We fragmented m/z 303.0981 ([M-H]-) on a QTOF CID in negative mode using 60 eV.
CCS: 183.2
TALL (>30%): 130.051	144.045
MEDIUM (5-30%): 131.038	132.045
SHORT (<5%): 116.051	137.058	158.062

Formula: C15H16N2O5. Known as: 4-[2-(1-oxo-2,3-dihydro-1H-isoindol-2-yl)acetyl]morpholine-2-carboxylic acid. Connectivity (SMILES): O=C(O)C1CN(C(=O)CN2Cc3ccccc3C2=O)CCO1.
